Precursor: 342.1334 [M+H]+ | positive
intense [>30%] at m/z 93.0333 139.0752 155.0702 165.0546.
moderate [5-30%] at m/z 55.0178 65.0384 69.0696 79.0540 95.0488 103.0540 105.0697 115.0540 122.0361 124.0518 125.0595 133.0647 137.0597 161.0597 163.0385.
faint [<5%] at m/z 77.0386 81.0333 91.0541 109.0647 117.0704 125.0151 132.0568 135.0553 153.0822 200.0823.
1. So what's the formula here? C19H19NO5
2. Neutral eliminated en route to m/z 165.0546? C10H11NO2
3. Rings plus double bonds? 11
4. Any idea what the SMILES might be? COc1cc(OC)cc(C(=O)NCC(c2ccco2)c2ccco2)c1
5. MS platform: Orbitrap ID-X
6. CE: 60% (normalized)
